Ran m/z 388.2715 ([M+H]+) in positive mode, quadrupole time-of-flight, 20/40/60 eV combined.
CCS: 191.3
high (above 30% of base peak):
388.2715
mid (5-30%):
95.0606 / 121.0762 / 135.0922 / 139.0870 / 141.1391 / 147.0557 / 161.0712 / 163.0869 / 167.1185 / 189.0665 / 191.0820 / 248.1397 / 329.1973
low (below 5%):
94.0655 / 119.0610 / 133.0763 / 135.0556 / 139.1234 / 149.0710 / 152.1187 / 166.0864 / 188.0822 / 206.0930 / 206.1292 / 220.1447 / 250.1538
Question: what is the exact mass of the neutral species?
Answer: 387.2634
Question: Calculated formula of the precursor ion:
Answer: C21H34N5O2+
Question: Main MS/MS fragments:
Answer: 248.1397 C13H18N3O2+; 161.0712 C9H9N2O+; 139.0870 C7H11N2O+
Question: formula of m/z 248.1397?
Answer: C13H18N3O2+
Question: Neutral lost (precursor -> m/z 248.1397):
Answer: C8H16N2
Question: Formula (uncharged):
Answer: C21H33N5O2
Question: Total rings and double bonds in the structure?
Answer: 8
Question: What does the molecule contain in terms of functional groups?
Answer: amide, lactam, tertiary amine, pyrrolidine, imidazole
Question: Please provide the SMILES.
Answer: C12CCC(CCN(C)C1)N2C(=O)C1CCC(=O)N(CCC)C1c1cncn1C
